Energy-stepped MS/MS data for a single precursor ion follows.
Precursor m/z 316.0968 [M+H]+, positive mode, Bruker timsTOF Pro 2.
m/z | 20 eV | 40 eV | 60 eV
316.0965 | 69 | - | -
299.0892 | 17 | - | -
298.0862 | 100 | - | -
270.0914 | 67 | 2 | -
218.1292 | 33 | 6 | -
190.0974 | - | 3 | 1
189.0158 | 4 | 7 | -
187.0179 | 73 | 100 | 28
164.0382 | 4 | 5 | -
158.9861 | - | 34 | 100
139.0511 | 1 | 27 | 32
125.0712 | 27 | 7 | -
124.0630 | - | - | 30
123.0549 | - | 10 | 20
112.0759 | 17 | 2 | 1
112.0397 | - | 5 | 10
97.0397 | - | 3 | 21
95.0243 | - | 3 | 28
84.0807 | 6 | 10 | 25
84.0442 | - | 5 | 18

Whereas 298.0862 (C12H16N3O4S+) is the most intense fragment under gentle conditions, 158.9861 (C4H3N2O3S+) prevails under harsh ones.
Major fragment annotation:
298.0862 C12H16N3O4S+, 270.0914 C11H16N3O3S+, 187.0179 C6H7N2O3S+, 158.9861 C4H3N2O3S+, 125.0712 C6H9N2O+, 124.0630 C6H8N2O+, 123.0549 C6H7N2O+, 112.0759 C6H10NO+
What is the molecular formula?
C12H17N3O5S
Give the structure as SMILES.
O=C(O)C1CCCN(S(=O)(=O)c2cnn3c2OCCC3)C1
